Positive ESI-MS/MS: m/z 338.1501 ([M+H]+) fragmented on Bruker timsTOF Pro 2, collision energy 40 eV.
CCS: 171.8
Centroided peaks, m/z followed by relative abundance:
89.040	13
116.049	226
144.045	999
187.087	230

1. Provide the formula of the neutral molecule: C19H19N3O3
2. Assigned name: N-[2-(3-acetamidophenoxy)ethyl]-1H-indole-6-carboxamide
3. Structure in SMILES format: CC(=O)Nc1cccc(OCCNC(=O)c2ccc3cc[nH]c3c2)c1
